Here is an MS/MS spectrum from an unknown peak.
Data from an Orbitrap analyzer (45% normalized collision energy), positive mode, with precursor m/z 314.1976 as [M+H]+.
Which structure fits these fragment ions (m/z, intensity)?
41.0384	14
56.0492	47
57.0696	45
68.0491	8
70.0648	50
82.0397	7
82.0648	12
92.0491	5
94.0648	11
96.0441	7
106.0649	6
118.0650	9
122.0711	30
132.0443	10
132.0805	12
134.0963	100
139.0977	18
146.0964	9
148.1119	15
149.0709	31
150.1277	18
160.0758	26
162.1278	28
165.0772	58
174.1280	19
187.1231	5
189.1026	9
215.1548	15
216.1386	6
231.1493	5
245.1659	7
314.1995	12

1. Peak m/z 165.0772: C7H9N4O+
2. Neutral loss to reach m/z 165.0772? C10H15N
3. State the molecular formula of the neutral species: C17H23N5O
4. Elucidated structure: CC(C)(C)c1ccc(NC(=O)N2CC(Cn3ccnn3)C2)cc1
